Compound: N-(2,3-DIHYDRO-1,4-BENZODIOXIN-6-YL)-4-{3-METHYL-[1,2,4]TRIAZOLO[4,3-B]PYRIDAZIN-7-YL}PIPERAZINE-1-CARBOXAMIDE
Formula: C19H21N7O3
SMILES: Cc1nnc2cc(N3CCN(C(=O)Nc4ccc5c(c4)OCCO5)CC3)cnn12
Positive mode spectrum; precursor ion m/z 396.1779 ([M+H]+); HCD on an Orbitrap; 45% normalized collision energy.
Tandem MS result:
219.1357 100 C10H15N6+
176.0933 9 C8H10N5+
192.1245 9 C9H14N5+
396.1781 8 C19H22N7O3+
70.0650 3 C4H8N+
245.1149 2 C11H13N6O+
